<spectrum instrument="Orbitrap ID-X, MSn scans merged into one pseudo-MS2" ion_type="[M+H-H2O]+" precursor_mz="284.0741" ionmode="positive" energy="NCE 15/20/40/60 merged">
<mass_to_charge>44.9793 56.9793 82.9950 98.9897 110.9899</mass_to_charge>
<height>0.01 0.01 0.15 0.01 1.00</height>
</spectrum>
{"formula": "C16H15NO3S", "smiles": "Cc1cc(C)c2c(c1)NC(=O)C2(O)CC(=O)c1cccs1"}
